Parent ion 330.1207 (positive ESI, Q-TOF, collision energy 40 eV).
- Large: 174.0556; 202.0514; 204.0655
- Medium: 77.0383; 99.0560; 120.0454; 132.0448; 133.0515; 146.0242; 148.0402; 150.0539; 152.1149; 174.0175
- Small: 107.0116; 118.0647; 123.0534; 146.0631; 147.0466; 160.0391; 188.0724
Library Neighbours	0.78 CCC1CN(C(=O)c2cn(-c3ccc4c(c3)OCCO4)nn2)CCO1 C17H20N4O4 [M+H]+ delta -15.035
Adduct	[M+H]+
Candidate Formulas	C15H15N5O4 (+3.1 ppm), C12H25ClNO5P (-7.5 ppm), C10H13F2N9O2 (-7.9 ppm); 54 CHNOPSFCl formulas within 10 ppm
Formula	C15H15N5O4
Precursor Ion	C15H16N5O4+
Fragments	133.0515 C6H5N4+; 99.0560 C4H7N2O+; 77.0383 C6H5+
Groups	amide; lactam; benzene ring; piperazine
Smiles	O=C1CN(C(=O)c2cn(-c3ccc4c(c3)OCCO4)nn2)CCN1
